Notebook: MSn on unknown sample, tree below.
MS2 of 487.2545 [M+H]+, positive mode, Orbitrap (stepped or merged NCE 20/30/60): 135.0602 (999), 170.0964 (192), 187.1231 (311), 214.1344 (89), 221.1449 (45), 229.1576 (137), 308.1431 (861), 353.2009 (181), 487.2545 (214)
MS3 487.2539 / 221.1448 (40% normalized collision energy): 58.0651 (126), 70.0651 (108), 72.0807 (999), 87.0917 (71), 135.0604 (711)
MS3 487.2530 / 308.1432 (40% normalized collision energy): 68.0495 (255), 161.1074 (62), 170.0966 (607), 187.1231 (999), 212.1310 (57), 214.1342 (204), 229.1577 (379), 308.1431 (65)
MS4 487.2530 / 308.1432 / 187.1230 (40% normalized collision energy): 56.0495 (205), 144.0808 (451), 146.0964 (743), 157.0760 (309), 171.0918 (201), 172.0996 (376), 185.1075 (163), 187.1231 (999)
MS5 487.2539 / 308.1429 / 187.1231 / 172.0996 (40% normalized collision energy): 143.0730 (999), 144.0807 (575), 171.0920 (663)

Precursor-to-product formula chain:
C26H36FN4O2S+, minus C13H18N2O2S gives C13H18FN2+
C26H36FN4O2S+, minus C11H14FN gives C15H22N3O2S+, minus C3H7NO2S gives C12H15N2+, minus CH3 gives C11H12N2+
FORMULA: C26H35FN4O2S
SMILES: CN(C)C1CN(C2CCc3cccc(F)c32)CC1c1ccc(N2CCN(S(C)(=O)=O)CC2)cc1
